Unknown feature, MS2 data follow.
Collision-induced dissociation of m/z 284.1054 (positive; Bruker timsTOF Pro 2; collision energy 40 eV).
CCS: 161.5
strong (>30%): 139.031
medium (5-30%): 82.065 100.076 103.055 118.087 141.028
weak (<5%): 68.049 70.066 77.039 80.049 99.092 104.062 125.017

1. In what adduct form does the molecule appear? [M+H]+
2. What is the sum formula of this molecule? C14H18ClNO3
3. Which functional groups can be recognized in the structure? amide; alcohol; benzene ring; pyrrolidine; aryl chloride
4. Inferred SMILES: c1(Cl)c(C)cccc1CC(=O)N1CC(O)CC1CO
